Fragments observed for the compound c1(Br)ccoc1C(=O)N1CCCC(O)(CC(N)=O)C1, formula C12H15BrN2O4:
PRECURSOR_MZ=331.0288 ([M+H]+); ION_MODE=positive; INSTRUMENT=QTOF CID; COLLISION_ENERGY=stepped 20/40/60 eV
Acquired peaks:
Ion m/z,intensity,ion
172.9240,100,C5H2BrO2+
267.9974,15,C11H11BrNO2+
295.9922,26,C12H11BrNO3+
313.0186,18,C12H14BrN2O3+
CCS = 159.1
